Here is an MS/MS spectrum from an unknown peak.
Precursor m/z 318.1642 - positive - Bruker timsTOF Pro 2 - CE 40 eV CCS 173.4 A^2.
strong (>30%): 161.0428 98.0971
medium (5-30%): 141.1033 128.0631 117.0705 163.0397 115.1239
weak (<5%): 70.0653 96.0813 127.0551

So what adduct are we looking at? [M+H]+. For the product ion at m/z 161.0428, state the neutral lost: C7H15N3O. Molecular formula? C17H23N3OS. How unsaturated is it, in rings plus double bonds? 8. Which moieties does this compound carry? tertiary amine; urea; benzene ring; piperidine; thiophene. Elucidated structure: CC(NC(=O)NC1CCN(C)CC1)c1csc2ccccc12. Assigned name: 3-[1-(1-benzothiophen-3-yl)ethyl]-1-(1-methylpiperidin-4-yl)urea.
